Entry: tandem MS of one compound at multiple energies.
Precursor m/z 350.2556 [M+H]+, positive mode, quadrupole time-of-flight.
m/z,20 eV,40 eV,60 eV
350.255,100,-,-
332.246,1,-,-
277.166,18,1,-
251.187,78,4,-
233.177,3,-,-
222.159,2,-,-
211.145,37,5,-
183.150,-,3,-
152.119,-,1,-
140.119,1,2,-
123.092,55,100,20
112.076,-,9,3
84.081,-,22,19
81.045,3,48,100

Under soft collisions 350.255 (C18H32N5O2+) leads; under hard collisions 81.045 (C4H5N2+) leads.
1. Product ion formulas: 277.166 C14H21N4O2+, 251.187 C13H23N4O+, 211.145 C11H19N2O2+, 123.092 C7H11N2+, 84.081 C5H10N+, 81.045 C4H5N2+
2. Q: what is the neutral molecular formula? C18H31N5O2
3. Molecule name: N1-(2-methylpropyl)-N3-{[1-(propan-2-yl)-1H-pyrazol-3-yl]methyl}piperidine-1,3-dicarboxamide
4. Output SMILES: CC(C)CNC(=O)N1CCCC(C(=O)NCc2ccn(C(C)C)n2)C1
